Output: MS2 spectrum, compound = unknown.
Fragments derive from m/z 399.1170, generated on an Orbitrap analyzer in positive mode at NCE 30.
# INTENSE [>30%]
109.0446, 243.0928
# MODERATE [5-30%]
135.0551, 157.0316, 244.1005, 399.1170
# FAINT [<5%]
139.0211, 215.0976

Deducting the [M+H]+ adduct from the precursor gives 399.1170 - 1.0073 = 398.1097 Da.
Accurate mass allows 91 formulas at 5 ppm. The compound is C21H19FN2O3S (-0.8 ppm, 13 rings plus double bonds).
Peak-by-peak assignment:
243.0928 C14H12FN2O+, loss of C7H8O2S
157.0316 C7H9O2S+, loss of C14H11FN2O
139.0211 C7H7OS+, loss of C14H13FN2O2
135.0551 C7H7N2O+, loss of C14H13FO2S
109.0446 C7H6F+, loss of C14H14N2O3S; fluorobenzyl
The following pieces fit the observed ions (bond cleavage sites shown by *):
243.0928 *NN=Cc1ccc(OCc2ccccc2F)cc1
157.0316 *S(=O)(=O)c1ccc(C)cc1
135.0551 *NN=Cc1ccc(O*)cc1
109.0446 *Cc1ccccc1F
All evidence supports C21H19FN2O3S with the connectivity N(=Cc1ccc(OCc2ccccc2F)cc1)NS(=O)(=O)c1ccc(C)cc1.
